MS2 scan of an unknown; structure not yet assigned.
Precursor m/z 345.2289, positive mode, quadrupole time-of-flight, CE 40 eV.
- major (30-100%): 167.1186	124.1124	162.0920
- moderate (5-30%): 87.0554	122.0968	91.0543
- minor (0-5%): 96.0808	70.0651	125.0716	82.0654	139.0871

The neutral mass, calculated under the [M+H]+ assumption, is 345.2289 - 1.0073 = 344.2216 Da.
Tolerance 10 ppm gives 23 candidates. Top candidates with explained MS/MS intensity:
C19H28N4O2 +1.2 ppm, 100%
C16H29FN4O3 -2.2 ppm, 82%
C12H25FN10O +5.6 ppm, 100%
Equal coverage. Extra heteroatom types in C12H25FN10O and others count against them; C19H28N4O2 stands (+1.2 ppm, RDBE 8).
Sub-formulas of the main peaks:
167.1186 C9H15N2O+, loss of C10H14N2O
162.0920 C10H12NO+, loss of C9H17N3O
124.1124 C8H14N+, loss of C11H15N3O2
122.0968 C8H12N+, loss of C11H17N3O2
96.0808 C6H10N+, loss of C13H19N3O2
91.0543 C7H7+, loss of C12H22N4O2; benzyl/tropylium
87.0554 C3H7N2O+, loss of C16H22N2O
Fragments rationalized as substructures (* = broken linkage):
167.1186 *C(=O)NC1CCN(C2CC2)CC1
162.0920 *CCNC(=O)Cc1ccccc1
124.1124 *C1CCN(C2CC2)CC1
122.0968 *C1CCN(C2CC2)CC1
Correct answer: O=C(Cc1ccccc1)NCCNC(=O)NC1CCN(C2CC2)CC1 with formula C19H28N4O2
